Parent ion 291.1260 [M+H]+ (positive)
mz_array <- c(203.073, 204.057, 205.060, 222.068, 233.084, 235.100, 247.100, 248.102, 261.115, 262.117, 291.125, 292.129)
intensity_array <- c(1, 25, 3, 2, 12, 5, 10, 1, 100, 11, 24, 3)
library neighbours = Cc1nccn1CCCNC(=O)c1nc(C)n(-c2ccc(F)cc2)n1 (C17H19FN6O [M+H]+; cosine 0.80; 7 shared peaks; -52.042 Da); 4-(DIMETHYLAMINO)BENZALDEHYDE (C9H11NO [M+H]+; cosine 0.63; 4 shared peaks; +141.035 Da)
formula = C14H15FN4O2
rdbe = 9
groups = amide; benzene ring; aryl fluoride
smiles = Cc1nc(C(=O)N2CCCOC2)nn1-c1ccc(F)cc1
name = 3-[1-(4-fluorophenyl)-5-methyl-1H-1,2,4-triazole-3-carbonyl]-1,3-oxazinane
instrument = Bruker timsTOF Pro 2
collision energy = 20 eV
ccs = 166.6
